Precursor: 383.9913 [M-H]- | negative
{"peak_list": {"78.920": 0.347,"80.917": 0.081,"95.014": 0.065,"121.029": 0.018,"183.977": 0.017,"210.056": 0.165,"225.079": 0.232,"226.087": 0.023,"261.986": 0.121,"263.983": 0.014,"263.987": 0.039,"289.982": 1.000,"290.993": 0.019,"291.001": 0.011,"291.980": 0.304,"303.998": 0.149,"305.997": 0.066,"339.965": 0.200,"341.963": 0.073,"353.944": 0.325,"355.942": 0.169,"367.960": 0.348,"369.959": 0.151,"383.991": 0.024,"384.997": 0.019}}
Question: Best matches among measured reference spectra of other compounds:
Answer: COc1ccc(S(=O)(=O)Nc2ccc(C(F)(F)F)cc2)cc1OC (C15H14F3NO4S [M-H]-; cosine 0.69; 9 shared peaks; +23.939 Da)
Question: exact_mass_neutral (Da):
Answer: 384.9983
Question: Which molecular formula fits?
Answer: C15H16BrNO4S
Question: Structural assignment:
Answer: COc1ccc(S(=O)(=O)Nc2ccc(C)c(Br)c2)cc1OC
Question: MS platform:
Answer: Bruker timsTOF Pro 2
Question: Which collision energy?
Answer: 40 eV
Question: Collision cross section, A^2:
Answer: 179.8
